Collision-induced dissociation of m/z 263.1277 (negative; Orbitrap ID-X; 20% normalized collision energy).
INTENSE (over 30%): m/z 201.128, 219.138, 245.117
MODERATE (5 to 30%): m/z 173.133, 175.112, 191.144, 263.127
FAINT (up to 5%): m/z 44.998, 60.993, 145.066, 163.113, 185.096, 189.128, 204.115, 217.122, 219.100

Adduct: [M-H]-
Formula: C15H20O4
Smiles: CC1=C2CC(C)(C)CC2C(O)C2=C(C1)C(=O)OC2O
Name: Blennin B
